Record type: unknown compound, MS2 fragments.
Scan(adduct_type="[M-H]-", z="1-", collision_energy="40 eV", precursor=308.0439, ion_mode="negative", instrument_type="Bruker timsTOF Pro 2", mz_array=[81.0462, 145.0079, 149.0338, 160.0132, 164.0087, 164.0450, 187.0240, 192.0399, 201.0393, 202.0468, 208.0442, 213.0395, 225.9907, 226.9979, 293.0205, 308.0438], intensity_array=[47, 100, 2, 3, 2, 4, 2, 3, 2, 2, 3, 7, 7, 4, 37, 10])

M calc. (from [M-H]-): 308.0439 + 1.0073 = 309.0512 Da
Even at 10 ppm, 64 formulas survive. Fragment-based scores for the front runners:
C10H14F2N3O2PS -0.2 ppm, 100%
C12H12N3O5P -0.9 ppm, 99%
C9H10F3N5O2S +1.4 ppm, 100%
C12H9F2N5OS +5.1 ppm, 100%
Spectrum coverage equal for C9H10F3N5O2S and C12H9F2N5OS. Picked C9H10F3N5O2S, +1.4 ppm, RDBE 6.
The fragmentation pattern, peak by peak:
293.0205 C8H6F3N5O2S-, loss of a methyl radical (CH3)
226.9979 C5H4F3N3O2S-, loss of C4H5N2
225.9907 C5H3F3N3O2S-, loss of C4H6N2
145.0079 C4H5N2O2S-, loss of C5H4F3N3
81.0462 C4H5N2-, loss of C5H4F3N3O2S
Substructure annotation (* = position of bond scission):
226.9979 *S(=O)(=O)Nc1cn(C)nc1C(F)(F)F
225.9907 *S(=O)(=O)Nc1cn(C)nc1C(F)(F)F
145.0079 *S(=O)(=O)c1cnn(C)c1
81.0462 *c1cnn(C)c1
So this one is 1-methyl-N-[1-methyl-3-(trifluoromethyl)-1H-pyrazol-4-yl]-1H-pyrazole-4-sulfonamide, C9H10F3N5O2S, with SMILES c1(C(F)(F)F)nn(C)cc1NS(=O)(=O)c1cnn(C)c1.
